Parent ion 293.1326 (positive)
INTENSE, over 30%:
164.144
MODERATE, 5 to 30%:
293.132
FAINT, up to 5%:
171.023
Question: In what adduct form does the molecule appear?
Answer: [M+H]+
Question: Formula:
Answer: C15H20N2O2S
Question: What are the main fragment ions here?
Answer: 164.144 C11H18N+
Question: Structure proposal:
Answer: O=C(O)c1csc(CN2CC(C3CC3)CC2C2CC2)n1
Question: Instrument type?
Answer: Bruker timsTOF Pro 2
Question: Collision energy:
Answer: 20 eV
Question: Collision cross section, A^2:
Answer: 169.4
